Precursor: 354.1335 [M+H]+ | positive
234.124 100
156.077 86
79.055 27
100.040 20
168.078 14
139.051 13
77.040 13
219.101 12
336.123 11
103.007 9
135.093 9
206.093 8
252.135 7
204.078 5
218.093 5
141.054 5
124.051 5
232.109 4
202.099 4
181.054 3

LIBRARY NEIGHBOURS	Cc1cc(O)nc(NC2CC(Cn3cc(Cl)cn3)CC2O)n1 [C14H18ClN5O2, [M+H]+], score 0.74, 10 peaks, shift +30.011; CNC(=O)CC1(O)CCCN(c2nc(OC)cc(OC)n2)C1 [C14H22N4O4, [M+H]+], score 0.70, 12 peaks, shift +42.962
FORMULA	C15H20ClN5O3
FRAGMENTS	336.123 C15H19ClN5O2+; 234.124 C12H16N3O2+; 156.077 C6H10N3O2+; 139.051 C6H7N2O2+; 135.093 C8H11N2+; 103.007 C3H4ClN2+; 79.055 C6H7+; 77.040 C6H5+
NEUTRAL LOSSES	H2O (water) to 336.123
SMILES	COc1cc(OC)nc(NC2CC(Cn3cc(Cl)cn3)CC2O)n1
INSTRUMENT	Bruker timsTOF Pro 2
COLLISION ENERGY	40 eV
CCS	180.4
